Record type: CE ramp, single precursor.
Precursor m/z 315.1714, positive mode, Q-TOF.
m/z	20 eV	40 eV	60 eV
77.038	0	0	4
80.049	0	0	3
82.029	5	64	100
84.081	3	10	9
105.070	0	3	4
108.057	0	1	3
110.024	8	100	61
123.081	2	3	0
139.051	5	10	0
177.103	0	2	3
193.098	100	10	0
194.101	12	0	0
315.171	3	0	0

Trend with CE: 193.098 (C10H13N2O2+) dominant early, 82.029 (C4H4NO+) dominant late.
Which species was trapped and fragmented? [M+H]+. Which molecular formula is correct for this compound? C18H22N2O3. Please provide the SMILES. Cc1ccc(C)c(OC2CCN(C(=O)c3cc(C)no3)CC2)c1.
